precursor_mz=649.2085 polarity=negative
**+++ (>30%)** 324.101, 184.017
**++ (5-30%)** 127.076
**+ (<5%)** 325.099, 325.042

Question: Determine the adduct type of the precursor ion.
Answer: [2M-H]-
Question: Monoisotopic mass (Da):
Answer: 325.1081
Question: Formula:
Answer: C16H20ClNO4
Question: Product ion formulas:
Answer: 324.101 C16H19ClNO4-, 184.017 C8H7ClNO2-, 127.076 C7H11O2-
Question: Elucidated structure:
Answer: COc1cc(C(=O)NCC2(C(=O)O)CCCCC2)ccc1Cl
Question: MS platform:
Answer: Bruker timsTOF Pro 2
Question: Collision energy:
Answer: 60 eV
Question: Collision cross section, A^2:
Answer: 246.6
